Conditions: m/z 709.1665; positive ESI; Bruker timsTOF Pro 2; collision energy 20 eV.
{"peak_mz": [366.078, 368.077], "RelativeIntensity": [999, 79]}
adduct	[2M+Na]+
neutral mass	343.0878
formula	C18H17NO4S
precursor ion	C36H34N2NaO8S2+
fragments	366.078 C18H17NNaO4S+
